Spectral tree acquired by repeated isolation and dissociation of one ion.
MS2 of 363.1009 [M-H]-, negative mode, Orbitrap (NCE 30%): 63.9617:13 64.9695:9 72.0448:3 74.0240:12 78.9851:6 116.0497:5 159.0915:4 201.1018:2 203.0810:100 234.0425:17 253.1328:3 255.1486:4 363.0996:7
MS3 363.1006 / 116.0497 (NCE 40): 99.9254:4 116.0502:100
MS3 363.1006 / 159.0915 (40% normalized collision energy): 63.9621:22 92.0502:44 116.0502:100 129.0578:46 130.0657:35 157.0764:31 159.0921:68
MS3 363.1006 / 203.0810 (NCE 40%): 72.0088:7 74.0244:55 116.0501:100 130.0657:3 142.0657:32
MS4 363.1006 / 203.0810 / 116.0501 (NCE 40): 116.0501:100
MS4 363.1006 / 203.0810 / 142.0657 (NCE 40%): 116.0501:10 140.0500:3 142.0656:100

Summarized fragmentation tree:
C17H19N2O5S-, minus C9H13NO5S gives C8H6N-
C17H19N2O5S-, minus C7H8O5S gives C10H11N2-
C17H19N2O5S-, minus C6H8O3S gives C11H11N2O2-, minus C3H5NO2 gives C8H6N-
C17H19N2O5S-, minus C6H8O3S gives C11H11N2O2-, minus CH3NO2 gives C10H8N-
1. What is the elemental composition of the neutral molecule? C17H20N2O5S
2. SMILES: O=C(CC1CCS(=O)(=O)C1)NC(Cc1c[nH]c2ccccc12)C(=O)O
